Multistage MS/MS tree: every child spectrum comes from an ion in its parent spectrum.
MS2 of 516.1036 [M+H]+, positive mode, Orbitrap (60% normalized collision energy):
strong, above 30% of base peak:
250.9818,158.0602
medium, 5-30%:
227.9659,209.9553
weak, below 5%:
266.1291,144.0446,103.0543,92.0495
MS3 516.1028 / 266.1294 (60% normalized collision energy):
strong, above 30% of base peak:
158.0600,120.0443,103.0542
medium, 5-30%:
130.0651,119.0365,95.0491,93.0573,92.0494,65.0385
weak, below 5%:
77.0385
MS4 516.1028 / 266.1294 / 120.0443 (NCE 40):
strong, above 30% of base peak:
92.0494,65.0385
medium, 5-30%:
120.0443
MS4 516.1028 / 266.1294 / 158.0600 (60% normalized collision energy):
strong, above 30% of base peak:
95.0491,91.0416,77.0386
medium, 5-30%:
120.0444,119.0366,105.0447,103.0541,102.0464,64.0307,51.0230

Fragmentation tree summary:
C26H23BrN5O2+, minus C10H7BrN2O gives C16H16N3O+, minus C9H10N2 gives C7H6NO+
C26H23BrN5O2+, minus C10H7BrN2O gives C16H16N3O+, minus C6H8N2 gives C10H8NO+
What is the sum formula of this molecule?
C26H22BrN5O2
Compound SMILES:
C#CCN(Cc1cc2c(=O)nc(C)[nH]c2cc1Br)c1ccc(C(=O)NCc2cccnc2)cc1
